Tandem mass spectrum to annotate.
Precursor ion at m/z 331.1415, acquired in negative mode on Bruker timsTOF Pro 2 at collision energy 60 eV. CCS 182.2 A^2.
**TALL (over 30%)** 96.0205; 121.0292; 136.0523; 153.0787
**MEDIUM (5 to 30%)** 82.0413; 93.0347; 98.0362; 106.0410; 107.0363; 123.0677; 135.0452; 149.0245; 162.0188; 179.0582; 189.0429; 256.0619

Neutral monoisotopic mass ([M-H]-): 331.1415 + 1.0073 = 332.1488 Da
Candidate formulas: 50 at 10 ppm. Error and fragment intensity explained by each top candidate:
C16H20N4O4 +1.0 ppm, 100%
C14H22F2N4OS +1.6 ppm, 100%
C13H21FN4O5 -2.5 ppm, 97%
C11H21ClN8O2 +3.5 ppm, 100%
C10H21N8O3P +4.1 ppm, 100%
Tie-break: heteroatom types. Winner C16H20N4O4 (+1.0 ppm, RDBE 9); runner-up C11H21ClN8O2 needs more element kinds.
Sub-formulas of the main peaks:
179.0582 C7H7N4O2-, loss of C9H12O2
153.0787 C6H9N4O-, loss of C10H10O3
136.0523 C6H6N3O-, loss of C10H13NO3
123.0677 C5H7N4-, loss of C11H12O4
107.0363 C4H3N4-, loss of C12H16O4
106.0410 C5H4N3-, loss of C11H15NO4
98.0362 C3H4N3O-, loss of C13H15NO3
96.0205 C3H2N3O-, loss of C13H17NO3
82.0413 C3H4N3-, loss of C13H15NO4
The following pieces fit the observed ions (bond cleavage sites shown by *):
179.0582 *C(=O)NC1CCOC1c1ncn[nH]1
153.0787 *NC1CCOC1c1ncn[nH]1
136.0523 *C1CCOC1c1ncn[nH]1
98.0362 *OC(*)c1ncn[nH]1
Result: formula C16H20N4O4, SMILES COc1ccc(C(=O)NC2CCOC2c2ncn[nH]2)c(C)c1OC
